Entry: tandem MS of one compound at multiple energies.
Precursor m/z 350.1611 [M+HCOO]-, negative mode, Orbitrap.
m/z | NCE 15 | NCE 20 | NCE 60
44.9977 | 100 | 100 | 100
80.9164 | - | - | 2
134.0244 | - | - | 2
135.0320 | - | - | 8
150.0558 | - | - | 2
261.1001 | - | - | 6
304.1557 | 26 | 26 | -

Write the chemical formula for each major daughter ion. 304.1557 C17H22NO4-. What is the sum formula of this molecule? C17H23NO4. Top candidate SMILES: CCC1OCCC1C(=O)NC1CCOc2ccc(OC)cc21.
